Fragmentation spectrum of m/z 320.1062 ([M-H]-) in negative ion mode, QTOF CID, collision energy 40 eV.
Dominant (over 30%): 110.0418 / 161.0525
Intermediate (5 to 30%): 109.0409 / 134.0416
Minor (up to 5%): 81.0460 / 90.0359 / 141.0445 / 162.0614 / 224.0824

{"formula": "C15H16FN3O4", "smiles": "COCC(C)(NC(=O)c1ccn(-c2cccc(F)c2)n1)C(=O)O"}
